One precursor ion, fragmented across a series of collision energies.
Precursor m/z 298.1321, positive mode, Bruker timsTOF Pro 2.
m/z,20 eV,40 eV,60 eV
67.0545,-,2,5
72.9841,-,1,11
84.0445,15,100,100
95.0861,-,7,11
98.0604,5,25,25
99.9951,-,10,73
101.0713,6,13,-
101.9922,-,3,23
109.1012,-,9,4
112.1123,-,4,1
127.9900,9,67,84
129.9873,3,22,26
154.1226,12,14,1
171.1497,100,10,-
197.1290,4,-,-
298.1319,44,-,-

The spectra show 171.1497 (C9H19N2O+) as the strongest signal at low energy, with 84.0445 (C4H6NO+) taking its place at high energy.
{"adduct": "[M+H]+", "fragments": "171.1497 C9H19N2O+, 154.1226 C9H16NO+, 127.9900 C5H3ClNO+, 101.0713 C4H9N2O+, 99.9951 C4H3ClN+, 98.0604 C5H8NO+, 95.0861 C7H11+, 84.0445 C4H6NO+", "formula": "C14H20ClN3O2", "smiles": "CC(C)(C)C1NC(=O)CCC1NC(=O)c1cc(Cl)c[nH]1"}
